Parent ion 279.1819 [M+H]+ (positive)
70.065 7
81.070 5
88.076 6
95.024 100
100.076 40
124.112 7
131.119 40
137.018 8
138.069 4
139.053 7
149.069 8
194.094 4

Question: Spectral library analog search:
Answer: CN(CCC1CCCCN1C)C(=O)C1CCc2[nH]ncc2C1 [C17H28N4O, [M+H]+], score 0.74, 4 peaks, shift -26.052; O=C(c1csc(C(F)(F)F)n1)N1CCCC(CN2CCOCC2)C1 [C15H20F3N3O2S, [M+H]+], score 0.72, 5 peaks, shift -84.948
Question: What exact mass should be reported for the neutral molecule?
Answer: 278.1743
Question: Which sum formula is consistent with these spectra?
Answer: C14H22N4O2
Question: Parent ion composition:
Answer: C14H23N4O2+
Question: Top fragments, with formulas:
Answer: 131.119 C6H15N2O+; 100.076 C5H10NO+; 95.024 C4H3N2O+
Question: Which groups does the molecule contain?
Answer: amide; tertiary amine; morpholine; pyrazole
Question: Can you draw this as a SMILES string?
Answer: CN(CC1CC1)CC1CN(C(=O)c2cn[nH]c2)CCO1
Question: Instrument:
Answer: Bruker timsTOF Pro 2
Question: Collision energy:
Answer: 40 eV
Question: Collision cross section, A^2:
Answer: 162.7
